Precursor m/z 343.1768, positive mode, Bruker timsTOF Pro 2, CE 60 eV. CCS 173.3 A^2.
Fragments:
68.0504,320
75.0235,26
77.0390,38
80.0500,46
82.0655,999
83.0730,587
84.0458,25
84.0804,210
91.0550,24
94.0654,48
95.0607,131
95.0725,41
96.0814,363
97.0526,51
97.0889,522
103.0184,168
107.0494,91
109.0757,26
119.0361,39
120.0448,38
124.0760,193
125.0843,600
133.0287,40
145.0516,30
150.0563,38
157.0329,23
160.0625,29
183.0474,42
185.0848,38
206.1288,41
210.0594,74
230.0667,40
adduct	[M+H]+
formula	C18H22N4O3
smiles	Cc1cnn(CC2CCCN2C(=O)COc2ccc(C(N)=O)cc2)c1
name	4-(2-{2-[(4-methyl-1H-pyrazol-1-yl)methyl]pyrrolidin-1-yl}-2-oxoethoxy)benzamide
